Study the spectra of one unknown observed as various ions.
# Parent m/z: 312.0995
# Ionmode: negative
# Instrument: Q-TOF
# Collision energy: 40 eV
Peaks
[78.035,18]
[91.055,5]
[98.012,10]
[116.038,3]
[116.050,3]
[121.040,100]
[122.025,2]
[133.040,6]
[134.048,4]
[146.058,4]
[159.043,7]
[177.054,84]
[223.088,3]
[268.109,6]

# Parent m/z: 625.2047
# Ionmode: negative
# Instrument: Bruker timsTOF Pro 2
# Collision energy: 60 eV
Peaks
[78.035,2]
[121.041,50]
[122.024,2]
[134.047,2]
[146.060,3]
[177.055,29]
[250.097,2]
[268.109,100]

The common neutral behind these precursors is 313.1068 from 312.0995 as [M-H]-, 313.1060 from 625.2047 as [2M-H]-.
formula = C16H15N3O4
fragments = from the [M-H]- precursor, 159.043 C10H7O2-, 133.040 C7H5N2O-, 121.040 C6H5N2O-, 98.012 C3H2N2O2-, 78.035 C5H4N-
smiles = NC(=O)C(Cc1ccccc1)NC(=O)c1ccnc(C(=O)O)c1
